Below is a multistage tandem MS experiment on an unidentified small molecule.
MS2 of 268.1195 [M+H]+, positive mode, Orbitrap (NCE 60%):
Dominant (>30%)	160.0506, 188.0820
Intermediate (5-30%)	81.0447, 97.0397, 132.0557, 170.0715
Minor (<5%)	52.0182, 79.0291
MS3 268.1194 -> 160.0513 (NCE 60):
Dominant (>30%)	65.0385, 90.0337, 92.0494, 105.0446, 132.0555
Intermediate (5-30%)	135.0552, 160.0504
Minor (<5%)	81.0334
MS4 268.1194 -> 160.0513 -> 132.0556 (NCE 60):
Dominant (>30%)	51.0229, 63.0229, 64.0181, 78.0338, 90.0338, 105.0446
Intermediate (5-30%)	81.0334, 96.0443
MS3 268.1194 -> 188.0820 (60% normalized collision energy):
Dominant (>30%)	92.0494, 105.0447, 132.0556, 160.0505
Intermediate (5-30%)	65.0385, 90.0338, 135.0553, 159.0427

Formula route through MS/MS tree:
C14H14N5O+ -(C6H8N2)-> C8H6N3O+ -(CO)-> C7H6N3+
C14H14N5O+ -(C4H4N2)-> C10H10N3O+
- Deduce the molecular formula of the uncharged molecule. C14H13N5O
- Inferred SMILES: CCn1c(NC(=O)c2cnccn2)nc2ccccc21
